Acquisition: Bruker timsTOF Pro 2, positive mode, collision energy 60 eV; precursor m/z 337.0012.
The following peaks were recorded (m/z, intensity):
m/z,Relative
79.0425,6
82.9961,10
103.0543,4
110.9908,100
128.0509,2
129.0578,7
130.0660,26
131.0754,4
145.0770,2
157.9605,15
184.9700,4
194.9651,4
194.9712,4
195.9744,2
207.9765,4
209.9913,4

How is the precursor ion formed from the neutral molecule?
[M+H]+
Monoisotopic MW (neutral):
335.9932
What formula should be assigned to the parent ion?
C14H14BrN2OS+
Molecular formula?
C14H13BrN2OS
Total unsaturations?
9
Groups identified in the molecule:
amide, pyridine, thiophene, aryl bromide
Proper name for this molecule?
N-[(5-bromopyridin-3-yl)(cyclopropyl)methyl]thiophene-3-carboxamide
Predicted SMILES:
O=C(NC(c1cncc(Br)c1)C1CC1)c1ccsc1
